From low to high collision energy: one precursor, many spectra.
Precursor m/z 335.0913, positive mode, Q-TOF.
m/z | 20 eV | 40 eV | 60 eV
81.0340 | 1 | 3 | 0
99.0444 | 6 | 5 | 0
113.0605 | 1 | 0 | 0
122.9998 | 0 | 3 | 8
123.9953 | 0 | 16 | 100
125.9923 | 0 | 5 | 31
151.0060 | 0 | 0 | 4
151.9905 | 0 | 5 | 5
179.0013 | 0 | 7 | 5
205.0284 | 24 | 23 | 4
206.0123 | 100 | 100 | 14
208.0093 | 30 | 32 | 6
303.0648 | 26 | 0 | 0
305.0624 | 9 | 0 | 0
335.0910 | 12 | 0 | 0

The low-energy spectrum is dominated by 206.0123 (C9H5ClN3O+), the high-energy spectrum by 123.9953 (C6H3ClN+).
1. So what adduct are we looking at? [M+H]+
2. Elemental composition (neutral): C15H15ClN4O3
3. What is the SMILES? COC(=O)C1(CNC(=O)c2cc(Cl)ccc2-n2cncn2)CC1
4. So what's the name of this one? methyl 1-({[5-chloro-2-(1H-1,2,4-triazol-1-yl)phenyl]formamido}methyl)cyclopropane-1-carboxylate
